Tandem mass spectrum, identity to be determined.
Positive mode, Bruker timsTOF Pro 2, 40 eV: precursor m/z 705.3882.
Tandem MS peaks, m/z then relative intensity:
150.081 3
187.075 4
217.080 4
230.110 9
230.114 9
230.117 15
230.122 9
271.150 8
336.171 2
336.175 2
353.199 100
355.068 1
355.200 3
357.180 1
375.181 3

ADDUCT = [2M+H]+
NEUTRAL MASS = 352.1899
FRAGMENTS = 353.199 C20H25N4O2+, 230.117 C14H16NO2+, 187.075 C12H11O2+
FORMULA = C20H24N4O2
RDBE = 11
SMILES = Cc1ccc2c(CC(=O)N3CCNCC3c3cnn(C)c3)coc2c1C
